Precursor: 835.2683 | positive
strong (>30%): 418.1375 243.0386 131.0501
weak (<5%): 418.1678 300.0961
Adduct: [2M+H]+
Neutral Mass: 417.1300
Formula: C21H18F3N3O3
Fragments: 418.1375 C21H19F3N3O3+
Smiles: CCN(Cc1cc2ccccc2o1)C(=O)c1ccc2[nH]c(=O)n(CC(F)(F)F)c2c1
Instrument: Bruker timsTOF Pro 2
Collision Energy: stepped 20/40/60 eV
Ccs: 268.0
